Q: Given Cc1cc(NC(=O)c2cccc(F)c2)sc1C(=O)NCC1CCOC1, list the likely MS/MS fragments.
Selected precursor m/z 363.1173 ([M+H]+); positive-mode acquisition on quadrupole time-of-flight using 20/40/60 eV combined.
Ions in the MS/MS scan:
high [over 30%]: [123.0248 [C7H4FO+],262.0335 [C13H9FNO2S+],95.0297 [C6H4F+]]
mid [5 to 30%]: [264.0310]
low [up to 5%]: [363.1167 [C18H20FN2O3S+],75.0233 [C6H3+],141.0014]
